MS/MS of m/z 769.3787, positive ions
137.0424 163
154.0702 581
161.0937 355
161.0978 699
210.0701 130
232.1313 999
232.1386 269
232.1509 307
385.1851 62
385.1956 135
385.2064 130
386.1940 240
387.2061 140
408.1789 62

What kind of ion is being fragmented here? [2M+H]+. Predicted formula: C22H28N2O2S. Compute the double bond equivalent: 10. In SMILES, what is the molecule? CC(C)(C)c1ccc(C(=O)NCCC(=O)N2CCCC2c2cccs2)cc1. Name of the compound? 4-tert-butyl-N-{3-oxo-3-[2-(thiophen-2-yl)pyrrolidin-1-yl]propyl}benzamide. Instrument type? Bruker timsTOF Pro 2. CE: 60 eV. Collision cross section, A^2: 280.6.
